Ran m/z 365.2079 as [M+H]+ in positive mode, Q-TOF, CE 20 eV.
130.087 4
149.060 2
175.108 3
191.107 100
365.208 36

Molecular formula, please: C19H28N2O5. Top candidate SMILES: CC(C)C(NC(=O)CN1CC(O)CC1CO)c1ccc2c(c1)OCCO2.
